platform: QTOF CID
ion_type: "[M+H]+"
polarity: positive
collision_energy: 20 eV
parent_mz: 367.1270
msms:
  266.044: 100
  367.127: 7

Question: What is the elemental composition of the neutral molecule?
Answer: C18H17F3N2O3
Question: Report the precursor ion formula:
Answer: C18H18F3N2O3+
Question: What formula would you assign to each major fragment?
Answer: 266.044 C13H7F3NO2+
Question: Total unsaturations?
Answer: 10
Question: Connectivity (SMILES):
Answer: O=C(NC1CCOCC1)c1ccc(Oc2ccc(C(F)(F)F)cn2)cc1
Question: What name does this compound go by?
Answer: N-(oxan-4-yl)-4-{[5-(trifluoromethyl)pyridin-2-yl]oxy}benzamide
